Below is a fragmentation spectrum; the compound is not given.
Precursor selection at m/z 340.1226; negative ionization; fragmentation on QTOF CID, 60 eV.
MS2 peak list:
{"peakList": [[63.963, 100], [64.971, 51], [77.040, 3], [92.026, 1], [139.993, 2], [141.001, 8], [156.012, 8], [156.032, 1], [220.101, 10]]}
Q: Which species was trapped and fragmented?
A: [M-H]-
Q: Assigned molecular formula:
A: C16H23NO5S
Q: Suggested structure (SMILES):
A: CCCOC1CCCN(S(=O)(=O)c2cccc(C(=O)O)c2)CC1
